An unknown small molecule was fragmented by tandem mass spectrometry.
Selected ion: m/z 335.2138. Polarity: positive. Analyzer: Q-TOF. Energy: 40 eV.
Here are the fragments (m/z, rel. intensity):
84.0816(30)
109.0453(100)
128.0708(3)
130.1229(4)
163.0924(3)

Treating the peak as [M+H]+ leaves a neutral of 335.2138 - 1.0073 = 334.2065 Da.
formula_candidates=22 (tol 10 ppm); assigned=C19H27FN2O2; error=+2.6 ppm; rdbe=7
Interpreting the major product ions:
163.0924 C11H12F+, loss of C8H16N2O2
130.1229 C7H16NO+, loss of C12H12FNO
128.0708 C6H10NO2+, loss of C13H18FN
109.0453 C7H6F+, loss of C12H22N2O2; fluorobenzyl
84.0816 C5H10N+, loss of C14H18FNO2; tetrahydropyridinium (piperidine type)
Substructures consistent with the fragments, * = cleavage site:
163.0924 *C(c1ccc(F)cc1)C1CCC1
130.1229 *N1CCC(OCC)CC1
128.0708 *OC1CCN(C(*)=O)CC1
109.0453 *C(*)c1ccc(F)cc1
Structure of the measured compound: N-[cyclobutyl(4-fluorophenyl)methyl]-4-ethoxypiperidine-1-carboxamide, C19H27FN2O2, CCOC1CCN(C(=O)NC(c2ccc(F)cc2)C2CCC2)CC1.
